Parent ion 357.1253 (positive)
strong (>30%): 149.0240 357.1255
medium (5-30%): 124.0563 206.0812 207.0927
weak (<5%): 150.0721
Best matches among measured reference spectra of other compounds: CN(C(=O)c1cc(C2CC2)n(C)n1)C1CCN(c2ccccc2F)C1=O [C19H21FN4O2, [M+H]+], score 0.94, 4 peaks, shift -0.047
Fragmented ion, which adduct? [M+H]+
Which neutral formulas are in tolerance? C19H17FN2O4 (+2.2 ppm), C11H22Cl2F4N4 (+6.3 ppm), C10H20F4N2O7 (-7.4 ppm), C10H21ClN6O6 (-8.7 ppm), C16H19ClF2N4O (-9.9 ppm); 100 CHNOPSFCl formulas within 10 ppm
Formula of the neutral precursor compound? C19H17FN2O4
Identify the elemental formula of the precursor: C19H18FN2O4+
Write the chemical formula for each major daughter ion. 207.0927 C11H12FN2O+; 206.0812 C11H12NO3+; 124.0563 C7H7FN+
SMILES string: CN(C(=O)c1ccc(C(=O)O)cc1)C1CCN(c2ccccc2F)C1=O
MS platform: Bruker timsTOF Pro 2
Collision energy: 20 eV
Collision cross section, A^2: 184.6
